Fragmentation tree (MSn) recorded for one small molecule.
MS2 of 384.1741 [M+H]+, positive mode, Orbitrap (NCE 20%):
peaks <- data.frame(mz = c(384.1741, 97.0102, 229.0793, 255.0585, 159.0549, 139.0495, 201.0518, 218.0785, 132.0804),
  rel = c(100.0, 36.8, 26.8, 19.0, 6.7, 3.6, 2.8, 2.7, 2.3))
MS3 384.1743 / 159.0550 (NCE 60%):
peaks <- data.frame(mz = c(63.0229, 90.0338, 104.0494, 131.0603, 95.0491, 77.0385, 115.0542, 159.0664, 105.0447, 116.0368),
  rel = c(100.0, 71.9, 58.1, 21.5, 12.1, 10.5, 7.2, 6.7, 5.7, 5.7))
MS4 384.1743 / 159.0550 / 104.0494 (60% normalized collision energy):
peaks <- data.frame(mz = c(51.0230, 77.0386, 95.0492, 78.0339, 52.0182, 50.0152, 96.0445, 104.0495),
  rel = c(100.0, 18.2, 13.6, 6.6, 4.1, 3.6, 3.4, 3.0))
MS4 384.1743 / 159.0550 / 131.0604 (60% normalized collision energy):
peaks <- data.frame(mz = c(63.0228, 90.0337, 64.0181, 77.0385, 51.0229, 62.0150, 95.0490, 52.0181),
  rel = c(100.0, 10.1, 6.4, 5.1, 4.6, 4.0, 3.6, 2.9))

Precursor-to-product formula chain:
C21H26N3O2S+, minus C12H19NOS gives C9H7N2O+, minus C2HNO gives C7H6N+
C21H26N3O2S+, minus C12H19NOS gives C9H7N2O+, minus CO gives C8H7N2+
Suggest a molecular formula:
C21H25N3O2S
Give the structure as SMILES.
Cc1nc2cc(C(=O)NC(C)C3CCCCO3)ccc2n1Cc1ccsc1
